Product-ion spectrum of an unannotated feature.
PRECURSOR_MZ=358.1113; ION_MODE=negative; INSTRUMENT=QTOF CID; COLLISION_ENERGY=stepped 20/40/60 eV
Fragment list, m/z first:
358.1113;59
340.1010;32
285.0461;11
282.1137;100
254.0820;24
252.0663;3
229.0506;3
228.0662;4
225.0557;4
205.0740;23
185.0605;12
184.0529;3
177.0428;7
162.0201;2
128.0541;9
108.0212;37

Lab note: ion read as [M-H]-, so M = 358.1113 + 1.0073 = 359.1186 Da.
The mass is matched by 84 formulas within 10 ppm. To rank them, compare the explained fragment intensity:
C19H21NO4S -1.5 ppm, 99%
C9H19F2N7O4S -0.4 ppm, 98%
C10H23FN5O4PS -1.8 ppm, 96%
C11H23ClFN5O3S -2.3 ppm, 96%
best_formula=C19H21NO4S ppm_error=-1.5 rdbe=10
Explaining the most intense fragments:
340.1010 C19H18NO3S-, loss of water (H2O)
285.0461 C15H11NO3S-, loss of C4H9O
282.1137 C17H16NO3-, loss of C2H4OS
254.0820 C15H12NO3-, loss of C4H8OS
205.0740 C11H11NO3-, loss of C8H9OS
185.0605 C12H9O2-, loss of C7H11NO2S
177.0428 C9H7NO3-, loss of C10H13OS
128.0541 C6H10NS-, loss of C13H10O4
108.0212 C6H4O2-, loss of C13H16NO2S
Correct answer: CC1(C)CN(C(=O)c2cc(Oc3ccccc3)ccc2O)CCS1=O with formula C19H21NO4S
